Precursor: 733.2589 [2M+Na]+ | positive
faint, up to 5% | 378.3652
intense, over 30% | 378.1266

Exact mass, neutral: 355.1354. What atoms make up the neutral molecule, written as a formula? C19H21N3O2S. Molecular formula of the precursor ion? C38H42N6NaO4S2+. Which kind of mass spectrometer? Bruker timsTOF Pro 2. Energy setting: 40 eV. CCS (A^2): 266.9.
